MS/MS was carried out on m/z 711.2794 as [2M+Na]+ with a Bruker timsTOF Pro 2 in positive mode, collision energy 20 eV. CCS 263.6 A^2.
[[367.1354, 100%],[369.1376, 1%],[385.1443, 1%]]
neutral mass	344.1449
formula	C18H18F2N4O
